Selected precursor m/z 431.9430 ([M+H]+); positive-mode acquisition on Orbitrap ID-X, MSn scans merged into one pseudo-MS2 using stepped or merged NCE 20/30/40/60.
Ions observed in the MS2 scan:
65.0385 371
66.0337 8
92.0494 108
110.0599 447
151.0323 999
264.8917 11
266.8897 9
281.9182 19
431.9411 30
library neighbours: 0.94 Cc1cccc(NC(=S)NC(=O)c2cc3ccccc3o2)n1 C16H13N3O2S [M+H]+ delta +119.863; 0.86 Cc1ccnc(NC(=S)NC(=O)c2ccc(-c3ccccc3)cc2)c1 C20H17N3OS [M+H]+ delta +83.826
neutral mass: 430.9356
formula: C14H11ClIN3OS
groups: amide; benzene ring; pyridine; aryl chloride
name: N-(2-chloro-5-iodobenzoyl)-N'-(4-methyl-2-pyridinyl)thiourea
smiles: Cc1ccnc(NC(=S)NC(=O)c2cc(I)ccc2Cl)c1
